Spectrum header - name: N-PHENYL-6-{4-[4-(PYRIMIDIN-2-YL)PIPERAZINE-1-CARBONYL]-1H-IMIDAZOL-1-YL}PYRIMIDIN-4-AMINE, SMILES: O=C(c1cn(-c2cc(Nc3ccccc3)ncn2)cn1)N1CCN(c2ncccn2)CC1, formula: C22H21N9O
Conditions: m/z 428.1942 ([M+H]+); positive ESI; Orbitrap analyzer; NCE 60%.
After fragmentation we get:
143.0600; 100 / 237.0766; 85 / 282.0983; 65 / 119.0600; 62 /
264.0877; 11 = C14H10N5O+ / 146.0346; 8 / 236.0927; 7 / 137.0342; 5 /
263.1035; 5 / 170.0710; 5 / 164.0451; 5 / 95.0488; 5
